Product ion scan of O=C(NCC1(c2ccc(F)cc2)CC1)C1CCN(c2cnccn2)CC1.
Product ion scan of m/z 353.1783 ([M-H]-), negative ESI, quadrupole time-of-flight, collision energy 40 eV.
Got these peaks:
<mz_values>94.042 164.087 123.027 162.106 164.094 164.106</mz_values>
<intensity_values>1.00 0.24 0.16 0.14 0.14 0.10</intensity_values>
<ann>"C4H4N3-" "C10H11FN-" "" "" "" "C10H14NO-"</ann>
